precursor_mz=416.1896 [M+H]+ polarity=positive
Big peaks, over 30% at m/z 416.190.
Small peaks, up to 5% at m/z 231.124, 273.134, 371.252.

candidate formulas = C15H31ClFN5O3S (+0.7 ppm), C21H23F2N5O2 (+0.8 ppm), C13H27F2N7O4S (+2.4 ppm), C15H25F4N5O4 (-4.7 ppm); 53 CHNOPSFCl formulas within 5 ppm
formula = C21H23F2N5O2
smiles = Cc1nn(-c2nc(=O)c(C)c(C)[nH]2)c(C)c1CCC(=O)NCc1c(F)cccc1F
instrument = Orbitrap ID-X
collision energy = 20% (normalized)
